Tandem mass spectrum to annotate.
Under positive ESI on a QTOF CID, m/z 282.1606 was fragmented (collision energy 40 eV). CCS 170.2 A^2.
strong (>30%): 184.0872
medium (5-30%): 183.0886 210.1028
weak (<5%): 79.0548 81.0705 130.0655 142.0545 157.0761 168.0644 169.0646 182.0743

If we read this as [M+H]+, the neutral should be 282.1606 - 1.0073 = 281.1533 Da.
Accurate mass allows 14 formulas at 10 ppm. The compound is C17H19N3O (+1.8 ppm, 10 rings plus double bonds).
Peak-by-peak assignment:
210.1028 C13H12N3+, loss of C4H8O
184.0872 C11H10N3+, loss of C6H10O
157.0761 C10H9N2+, loss of C7H11NO
81.0705 C6H9+, loss of C11H11N3O
Fragmentation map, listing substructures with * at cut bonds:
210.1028 *CC(*)Nc1c(C#N)cnc2ccc(C)cc12
184.0872 *Nc1c(C#N)cnc2ccc(C)cc12
157.0761 *Nc1c(*)cnc2ccc(C)cc12
81.0705 *C1CC(*)C1(C)C
Thus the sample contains 4-[(3-hydroxy-2,2-dimethylcyclobutyl)amino]-6-methylquinoline-3-carbonitrile (C17H19N3O), drawn as Cc1ccc2ncc(C#N)c(NC3CC(O)C3(C)C)c2c1.
